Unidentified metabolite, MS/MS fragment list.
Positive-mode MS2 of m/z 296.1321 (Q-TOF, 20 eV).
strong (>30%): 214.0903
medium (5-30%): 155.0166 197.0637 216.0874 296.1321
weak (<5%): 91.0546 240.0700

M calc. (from [M+H]+): 296.1321 - 1.0073 = 295.1248 Da
Mass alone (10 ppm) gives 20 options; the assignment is C15H21NO3S, error +2.1 ppm, RDBE 6.
Working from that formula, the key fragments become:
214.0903 C10H16NO2S+, loss of C5H6O
197.0637 C10H13O2S+, loss of C5H9NO
155.0166 C7H7O2S+, loss of C8H15NO
91.0546 C7H7+, loss of C8H15NO3S
Cleavage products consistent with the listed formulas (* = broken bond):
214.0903 *NC(C)CS(=O)(=O)c1ccc(C)cc1
197.0637 *C(C)CS(=O)(=O)c1ccc(C)cc1
155.0166 *S(=O)(=O)c1ccc(C)cc1
91.0546 *c1ccc(C)cc1
The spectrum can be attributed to 2-cyclopropyl-N-[1-(4-methylbenzenesulfonyl)propan-2-yl]acetamide, C15H21NO3S, Cc1ccc(S(=O)(=O)CC(C)NC(=O)CC2CC2)cc1.
No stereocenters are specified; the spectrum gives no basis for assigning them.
